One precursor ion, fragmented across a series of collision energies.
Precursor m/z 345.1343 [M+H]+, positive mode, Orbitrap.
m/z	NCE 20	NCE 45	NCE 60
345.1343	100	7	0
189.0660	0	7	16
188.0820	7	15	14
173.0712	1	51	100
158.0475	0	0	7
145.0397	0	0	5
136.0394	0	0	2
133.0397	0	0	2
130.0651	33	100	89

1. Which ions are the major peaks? 188.0820 C10H10N3O+, 130.0651 C9H8N+
2. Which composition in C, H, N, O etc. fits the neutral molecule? C20H16N4O2
3. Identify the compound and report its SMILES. CCc1nc2cc(-c3noc(Cc4c[nH]c5ccccc45)n3)ccc2o1
4. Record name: 2-ETHYL-5-{5-[(1H-INDOL-3-YL)METHYL]-1,2,4-OXADIAZOL-3-YL}-1,3-BENZOXAZOLE
